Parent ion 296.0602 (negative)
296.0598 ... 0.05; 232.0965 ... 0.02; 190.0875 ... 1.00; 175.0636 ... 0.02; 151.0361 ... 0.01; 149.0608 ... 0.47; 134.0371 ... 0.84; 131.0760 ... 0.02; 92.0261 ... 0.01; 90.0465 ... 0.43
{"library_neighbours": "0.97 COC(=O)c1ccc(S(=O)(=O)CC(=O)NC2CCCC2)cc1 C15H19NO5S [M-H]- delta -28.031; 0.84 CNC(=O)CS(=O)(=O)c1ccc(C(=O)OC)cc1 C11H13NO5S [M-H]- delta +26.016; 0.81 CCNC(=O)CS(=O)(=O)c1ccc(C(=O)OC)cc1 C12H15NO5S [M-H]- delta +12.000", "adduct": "[M-H]-", "formula": "C13H15NO5S", "smiles": "COC(=O)c1ccc(S(=O)(=O)CC(=O)NC2CC2)cc1", "instrument": "Bruker timsTOF Pro 2", "collision_energy": "stepped 20/40/60 eV", "ccs": "174.2"}
